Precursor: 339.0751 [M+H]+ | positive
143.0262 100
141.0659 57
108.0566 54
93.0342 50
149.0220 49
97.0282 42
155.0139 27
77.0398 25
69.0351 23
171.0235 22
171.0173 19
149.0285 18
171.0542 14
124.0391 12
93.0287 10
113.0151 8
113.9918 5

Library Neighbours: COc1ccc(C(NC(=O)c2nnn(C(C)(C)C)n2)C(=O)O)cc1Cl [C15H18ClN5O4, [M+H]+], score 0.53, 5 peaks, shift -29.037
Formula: C15H15ClN2O5
Smiles: COc1ccc(C(NC(=O)c2c(C)noc2C)C(=O)O)cc1Cl
Instrument: Bruker timsTOF Pro 2
Collision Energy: 60 eV
Ccs: 185.4
